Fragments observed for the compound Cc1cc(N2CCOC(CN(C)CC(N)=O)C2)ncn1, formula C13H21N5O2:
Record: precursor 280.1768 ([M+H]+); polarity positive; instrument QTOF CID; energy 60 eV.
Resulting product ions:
TALL (over 30%): m/z 94.0533, 122.0725, 136.0876, 150.1032
MEDIUM (5 to 30%): m/z 92.0500, 93.0453, 95.0614, 109.0767, 121.0768, 133.0768, 134.0717, 148.0878, 149.0959, 162.1034, 178.0981, 180.1134
